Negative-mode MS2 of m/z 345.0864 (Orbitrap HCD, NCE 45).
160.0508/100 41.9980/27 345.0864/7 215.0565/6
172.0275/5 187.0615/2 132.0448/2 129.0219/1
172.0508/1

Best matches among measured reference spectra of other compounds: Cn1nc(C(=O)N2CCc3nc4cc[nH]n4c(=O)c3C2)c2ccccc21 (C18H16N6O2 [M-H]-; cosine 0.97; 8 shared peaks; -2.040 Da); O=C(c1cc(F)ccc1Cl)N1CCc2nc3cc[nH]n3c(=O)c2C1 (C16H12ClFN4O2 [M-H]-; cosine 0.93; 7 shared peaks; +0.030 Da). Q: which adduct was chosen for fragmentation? [M-H]-. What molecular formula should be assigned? C15H15ClN6O2. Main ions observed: 215.0565 C10H7N4O2-, 41.9980 CNO-. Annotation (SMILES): CCn1cc(Cl)c(C(=O)N2CCc3nc4cc[nH]n4c(=O)c3C2)n1.
